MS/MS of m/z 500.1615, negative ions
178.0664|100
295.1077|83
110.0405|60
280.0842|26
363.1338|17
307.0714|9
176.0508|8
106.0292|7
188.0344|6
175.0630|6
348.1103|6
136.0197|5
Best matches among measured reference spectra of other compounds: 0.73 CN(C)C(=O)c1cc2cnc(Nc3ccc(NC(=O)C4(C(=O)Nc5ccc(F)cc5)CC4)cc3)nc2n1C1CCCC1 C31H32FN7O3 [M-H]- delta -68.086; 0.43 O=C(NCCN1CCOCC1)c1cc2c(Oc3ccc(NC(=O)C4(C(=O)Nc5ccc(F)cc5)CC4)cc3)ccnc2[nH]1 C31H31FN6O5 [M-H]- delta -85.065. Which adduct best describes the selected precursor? [M-H]-. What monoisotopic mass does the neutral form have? 501.1700. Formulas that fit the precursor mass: C19H32FNO11S (+1.5 ppm), C28H24FN3O5 (-2.4 ppm), C14H32N9O5PS2 (-3.5 ppm); 179 CHNOPSFCl formulas within 5 ppm. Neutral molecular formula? C28H24FN3O5. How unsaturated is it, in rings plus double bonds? 18. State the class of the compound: Organooxygen compounds / Ethers. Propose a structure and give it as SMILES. COc1cc2nccc(Oc3ccc(NC(=O)C4(C(=O)Nc5ccc(F)cc5)CC4)cc3)c2cc1OC. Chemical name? Cabozantinib. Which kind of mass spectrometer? Orbitrap ID-X. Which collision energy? NCE 45%.
